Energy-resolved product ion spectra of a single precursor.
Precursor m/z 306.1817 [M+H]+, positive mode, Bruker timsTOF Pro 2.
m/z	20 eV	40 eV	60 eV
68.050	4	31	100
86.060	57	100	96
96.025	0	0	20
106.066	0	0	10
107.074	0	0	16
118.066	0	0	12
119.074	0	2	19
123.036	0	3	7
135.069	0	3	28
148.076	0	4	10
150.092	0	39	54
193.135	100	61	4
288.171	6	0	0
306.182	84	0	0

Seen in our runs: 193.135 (C11H17N2O+) tops the low-energy scan, 68.050 (C4H6N+) tops the high-energy scan.
Assign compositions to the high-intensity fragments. 193.135 C11H17N2O+; 150.092 C9H12NO+; 148.076 C9H10NO+; 135.069 C8H9NO+; 119.074 C8H9N+; 118.066 C8H8N+; 107.074 C7H9N+; 86.060 C4H8NO+
Elemental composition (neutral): C16H23N3O3
Compound: 5-[4-(3-methoxyphenyl)piperazine-1-carbonyl]pyrrolidin-3-ol
Report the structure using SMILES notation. COc1cccc(N2CCN(C(=O)C3CC(O)CN3)CC2)c1
